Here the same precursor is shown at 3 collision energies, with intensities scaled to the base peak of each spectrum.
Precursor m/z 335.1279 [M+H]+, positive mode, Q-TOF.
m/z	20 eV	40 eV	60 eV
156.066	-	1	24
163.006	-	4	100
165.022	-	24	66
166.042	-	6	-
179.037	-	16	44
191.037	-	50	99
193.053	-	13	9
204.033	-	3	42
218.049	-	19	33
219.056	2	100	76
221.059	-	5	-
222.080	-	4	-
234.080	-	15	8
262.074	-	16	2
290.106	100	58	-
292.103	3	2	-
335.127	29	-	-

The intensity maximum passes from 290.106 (C15H17ClN3O+) at low energy to 163.006 (C8H4ClN2+) at high energy.
- Assign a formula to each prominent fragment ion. 290.106 C15H17ClN3O+; 262.074 C13H13ClN3O+; 234.080 C12H13ClN3+; 218.049 C11H9ClN3+; 204.033 C10H7ClN3+; 193.053 C10H10ClN2+; 191.037 C10H8ClN2+; 179.037 C9H8ClN2+
- what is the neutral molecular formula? C16H19ClN4O2
- Candidate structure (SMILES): N#Cc1c(Cl)cccc1N1CCN(C2(C(N)=O)CCOC2)CC1
